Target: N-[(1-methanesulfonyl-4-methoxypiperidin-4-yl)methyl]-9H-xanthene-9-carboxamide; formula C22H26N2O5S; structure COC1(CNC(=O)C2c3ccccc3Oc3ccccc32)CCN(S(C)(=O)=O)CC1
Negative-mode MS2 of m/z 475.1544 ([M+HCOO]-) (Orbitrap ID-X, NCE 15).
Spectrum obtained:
Strong, >30%: 181.065, 429.148 [C22H25N2O5S-]. Medium, 5-30%: 44.998.
